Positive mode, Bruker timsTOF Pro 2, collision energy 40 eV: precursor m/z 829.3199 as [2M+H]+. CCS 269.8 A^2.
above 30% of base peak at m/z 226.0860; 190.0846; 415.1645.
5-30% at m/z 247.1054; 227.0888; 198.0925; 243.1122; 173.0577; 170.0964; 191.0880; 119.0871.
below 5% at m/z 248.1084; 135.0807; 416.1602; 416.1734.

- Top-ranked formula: C23H21F3N2O2
- Note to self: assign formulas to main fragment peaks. 247.1054 C11H14F3N2O+; 243.1122 C14H15N2O2+; 226.0860 C14H12NO2+
- Does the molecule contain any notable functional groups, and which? amide, benzene ring, trifluoromethyl
- 2D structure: CC(NC(=O)CNC(=O)Cc1cccc2ccccc12)c1cccc(C(F)(F)F)c1
